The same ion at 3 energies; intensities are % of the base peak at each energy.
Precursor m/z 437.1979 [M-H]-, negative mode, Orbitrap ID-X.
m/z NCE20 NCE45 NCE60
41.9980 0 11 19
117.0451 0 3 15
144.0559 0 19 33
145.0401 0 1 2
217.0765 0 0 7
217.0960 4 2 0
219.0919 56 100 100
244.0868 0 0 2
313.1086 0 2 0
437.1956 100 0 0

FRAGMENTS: 219.0919 C15H11N2-; 144.0559 C8H6N3-; 117.0451 C7H5N2-; 41.9980 CNO-
FORMULA: C27H26N4O2
SMILES: COCCn1cc(C(=O)NC(Cc2ccccc2)c2nc3ccccc3[nH]2)c2ccccc21
